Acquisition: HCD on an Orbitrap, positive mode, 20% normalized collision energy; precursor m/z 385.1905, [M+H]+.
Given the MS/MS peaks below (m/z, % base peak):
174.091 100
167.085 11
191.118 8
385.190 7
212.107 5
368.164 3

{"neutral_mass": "384.1838", "fragments": "368.164 C25H22NO2+; 212.107 C14H14NO+; 191.118 C11H15N2O+; 174.091 C11H12NO+; 167.085 C13H11+", "formula": "C25H24N2O2", "groups": "amide, methoxy, benzene ring, indole", "smiles": "[nH]1cc(CCNC(=O)C(c2ccccc2)c2ccccc2)c2cc(OC)ccc12"}
